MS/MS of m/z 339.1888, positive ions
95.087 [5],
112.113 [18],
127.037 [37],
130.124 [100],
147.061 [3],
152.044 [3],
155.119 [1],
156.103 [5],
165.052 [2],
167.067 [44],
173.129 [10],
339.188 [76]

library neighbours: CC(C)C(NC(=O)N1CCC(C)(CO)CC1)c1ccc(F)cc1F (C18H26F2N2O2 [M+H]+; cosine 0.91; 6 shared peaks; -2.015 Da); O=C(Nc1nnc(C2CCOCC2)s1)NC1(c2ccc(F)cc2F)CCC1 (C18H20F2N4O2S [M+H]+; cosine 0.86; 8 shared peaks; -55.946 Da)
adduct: [M+H]+
formula: C18H24F2N2O2
fragments: 173.129 C8H17N2O2+; 167.067 C10H9F2+; 156.103 C8H14NO2+; 152.044 C9H6F2+; 130.124 C7H16NO+; 127.037 C7H5F2+; 112.113 C7H14N+; 95.087 C7H11+
groups: alcohol, urea, benzene ring, piperidine, aryl fluoride
smiles: CC1CC(CO)CN(C(=O)NC2CCCc3c(F)cc(F)cc32)C1
instrument: Bruker timsTOF Pro 2
collision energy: stepped 20/40/60 eV
ccs: 178.9
